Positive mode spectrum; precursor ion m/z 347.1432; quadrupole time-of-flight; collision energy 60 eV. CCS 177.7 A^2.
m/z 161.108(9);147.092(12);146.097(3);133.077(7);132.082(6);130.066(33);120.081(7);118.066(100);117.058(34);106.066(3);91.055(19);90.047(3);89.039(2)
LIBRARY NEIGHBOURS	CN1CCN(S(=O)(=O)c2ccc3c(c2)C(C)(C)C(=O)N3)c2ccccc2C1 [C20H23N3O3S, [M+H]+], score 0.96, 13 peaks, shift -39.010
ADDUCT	[M+H]+
CANDIDATE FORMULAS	C11H22N8OS2 (+0.4 ppm), C13H17F3N6O2 (-1.7 ppm), C18H22N2O3S (+2.3 ppm), C15H26N2O3S2 (-7.4 ppm), C14H26Cl2F2N2O (-9.0 ppm); 78 CHNOPSFCl formulas within 10 ppm
FORMULA	C18H22N2O3S
PRECURSOR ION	C18H23N2O3S+
SMILES	CCOc1ccc(S(=O)(=O)N2CCN(C)Cc3ccccc32)cc1
